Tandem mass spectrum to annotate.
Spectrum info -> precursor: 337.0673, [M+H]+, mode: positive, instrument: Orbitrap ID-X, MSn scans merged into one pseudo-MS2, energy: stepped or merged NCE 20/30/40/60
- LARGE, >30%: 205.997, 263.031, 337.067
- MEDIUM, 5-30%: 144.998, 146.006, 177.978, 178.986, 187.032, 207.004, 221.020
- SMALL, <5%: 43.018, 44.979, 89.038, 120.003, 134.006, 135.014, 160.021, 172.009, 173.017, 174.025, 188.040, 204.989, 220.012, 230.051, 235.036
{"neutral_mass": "336.0602", "formula": "C15H16N2O3S2", "name": "ethyl 4-[(2-oxopropyl)sulfanyl]-6,7-dihydro-5H-cyclopenta[4,5]thieno[2,3-d]pyrimidine-5-carboxylate", "smiles": "CCOC(=O)C1CCc2sc3ncnc(SCC(C)=O)c3c21"}
